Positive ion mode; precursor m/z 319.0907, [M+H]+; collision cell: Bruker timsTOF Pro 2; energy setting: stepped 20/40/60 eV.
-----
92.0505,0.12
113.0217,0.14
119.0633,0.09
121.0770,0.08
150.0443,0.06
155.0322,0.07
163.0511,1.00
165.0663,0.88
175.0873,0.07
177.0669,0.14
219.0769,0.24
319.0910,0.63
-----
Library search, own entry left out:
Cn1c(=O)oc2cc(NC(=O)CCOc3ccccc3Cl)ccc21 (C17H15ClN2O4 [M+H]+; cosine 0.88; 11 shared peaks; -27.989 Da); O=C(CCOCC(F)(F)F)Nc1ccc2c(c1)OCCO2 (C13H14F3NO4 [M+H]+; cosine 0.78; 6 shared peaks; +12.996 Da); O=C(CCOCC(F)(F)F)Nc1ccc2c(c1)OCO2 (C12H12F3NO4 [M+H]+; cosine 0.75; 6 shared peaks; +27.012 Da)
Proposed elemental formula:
C13H13F3N2O4
How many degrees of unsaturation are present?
7
Write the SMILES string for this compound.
Cn1c(=O)oc2cc(NC(=O)CCOCC(F)(F)F)ccc21
